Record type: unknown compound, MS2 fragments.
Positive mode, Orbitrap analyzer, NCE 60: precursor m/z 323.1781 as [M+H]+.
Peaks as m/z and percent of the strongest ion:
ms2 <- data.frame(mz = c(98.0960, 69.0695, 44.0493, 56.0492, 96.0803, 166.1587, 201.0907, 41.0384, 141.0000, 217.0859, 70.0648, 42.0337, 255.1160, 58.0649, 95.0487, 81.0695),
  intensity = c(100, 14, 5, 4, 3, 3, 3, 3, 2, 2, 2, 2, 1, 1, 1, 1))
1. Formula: C17H26N2O2S
2. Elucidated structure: C1CN(C2CCCC2)CCC1CNS(=O)(=O)c1ccccc1
